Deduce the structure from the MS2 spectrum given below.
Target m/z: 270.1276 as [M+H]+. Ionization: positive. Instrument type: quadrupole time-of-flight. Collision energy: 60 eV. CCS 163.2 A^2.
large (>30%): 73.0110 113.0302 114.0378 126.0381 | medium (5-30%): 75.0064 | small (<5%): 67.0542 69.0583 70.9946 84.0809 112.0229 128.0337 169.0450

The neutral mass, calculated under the [M+H]+ assumption, is 270.1276 - 1.0073 = 269.1203 Da.
The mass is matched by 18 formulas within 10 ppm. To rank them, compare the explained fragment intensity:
C12H19N3O2S +2.0 ppm, 97%
C9H20FN3O3S -2.3 ppm, 65%
C10H24NO3PS -4.2 ppm, 62%
C7H20ClN7S +5.1 ppm, 62%
C11H24ClNO2S -4.8 ppm, 32%
The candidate C12H19N3O2S wins on explained fragment intensity; error +2.0 ppm, RDBE 5.
Assign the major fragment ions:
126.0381 C6H8NS+, loss of C6H12N2O2
114.0378 C5H8NS+, loss of C7H12N2O2
113.0302 C5H7NS+, loss of C7H13N2O2
Structural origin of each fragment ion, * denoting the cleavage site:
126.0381 *CCc1ncc(C)s1
114.0378 *Cc1ncc(C)s1
113.0302 *Cc1ncc(C)s1
Spectrum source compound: Cc1cnc(CCNC(=O)NCC(O)C2CC2)s1, C12H19N3O2S.
